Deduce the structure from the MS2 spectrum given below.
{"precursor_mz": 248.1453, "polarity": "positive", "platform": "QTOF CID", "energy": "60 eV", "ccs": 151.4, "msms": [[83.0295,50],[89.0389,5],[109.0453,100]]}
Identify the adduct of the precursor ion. [M+H-NH3]+
Parent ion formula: C15H19FNO+
Which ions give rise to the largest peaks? 109.0453 C7H6F+, 89.0389 C7H5+
So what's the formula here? C15H21FN2O
SMILES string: NCCCC(=O)N(Cc1ccccc1F)C1CCC1
